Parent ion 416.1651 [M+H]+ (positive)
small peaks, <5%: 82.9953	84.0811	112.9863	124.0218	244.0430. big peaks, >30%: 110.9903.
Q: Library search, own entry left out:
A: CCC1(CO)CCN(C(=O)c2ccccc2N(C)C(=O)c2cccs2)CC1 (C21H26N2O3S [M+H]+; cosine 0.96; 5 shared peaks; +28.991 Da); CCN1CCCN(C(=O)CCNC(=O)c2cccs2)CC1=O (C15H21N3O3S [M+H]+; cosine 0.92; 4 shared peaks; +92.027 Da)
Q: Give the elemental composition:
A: C21H25N3O4S
Q: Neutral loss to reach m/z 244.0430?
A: C8H16N2O2
Q: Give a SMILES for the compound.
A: c1(C(=O)NC2CCN(C(=O)OCC)CC2)ccccc1N(C)C(=O)c1cccs1
Q: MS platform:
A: Bruker timsTOF Pro 2
Q: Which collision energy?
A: 60 eV
Q: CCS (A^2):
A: 189.2
